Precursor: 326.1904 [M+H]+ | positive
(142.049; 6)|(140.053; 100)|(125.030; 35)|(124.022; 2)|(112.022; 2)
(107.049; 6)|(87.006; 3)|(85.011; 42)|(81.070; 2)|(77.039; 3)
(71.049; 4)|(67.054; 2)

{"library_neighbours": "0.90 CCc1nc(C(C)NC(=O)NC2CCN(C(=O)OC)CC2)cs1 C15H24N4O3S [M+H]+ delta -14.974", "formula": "C16H27N3O2S", "groups": "urea, thiazole", "name": "3-[1-(2-ethyl-1,3-thiazol-4-yl)ethyl]-1-[4-(oxolan-2-yl)butan-2-yl]urea", "smiles": "CCc1nc(C(C)NC(=O)NC(C)CCC2CCCO2)cs1", "instrument": "Bruker timsTOF Pro 2", "collision_energy": "60 eV", "ccs": "178.2"}
